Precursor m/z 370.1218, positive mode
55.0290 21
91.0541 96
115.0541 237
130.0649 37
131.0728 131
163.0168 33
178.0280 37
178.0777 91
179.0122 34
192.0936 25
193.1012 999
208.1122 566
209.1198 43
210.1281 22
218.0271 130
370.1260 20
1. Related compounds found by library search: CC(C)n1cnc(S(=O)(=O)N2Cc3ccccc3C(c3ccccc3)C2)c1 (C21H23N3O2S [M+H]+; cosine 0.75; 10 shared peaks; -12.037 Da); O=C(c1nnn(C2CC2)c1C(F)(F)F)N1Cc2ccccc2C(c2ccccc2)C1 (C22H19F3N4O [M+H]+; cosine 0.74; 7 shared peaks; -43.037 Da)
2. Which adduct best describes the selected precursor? [M+H]+
3. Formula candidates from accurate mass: C11H15N9O6 (0.0 ppm), C19H19N3O3S (-0.5 ppm), C10H19F4N3O7 (-3.8 ppm), C17H24NO4PS (-5.0 ppm); 53 CHNOPSFCl formulas within 5 ppm
4. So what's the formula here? C19H19N3O3S
5. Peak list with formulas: 208.1122 C15H14N+, 193.1012 C15H13+, 115.0541 C9H7+
6. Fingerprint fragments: 91.0541 = benzyl/tropylium
7. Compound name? 5-methyl-4-[(4-phenyl-1,2,3,4-tetrahydroisoquinolin-2-yl)sulfonyl]-1,2-oxazol-3-amine
8. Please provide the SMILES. c1cccc(C2CN(S(=O)(=O)c3c(N)noc3C)Cc3ccccc32)c1
9. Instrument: Orbitrap ID-X
10. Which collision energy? 30% (normalized)
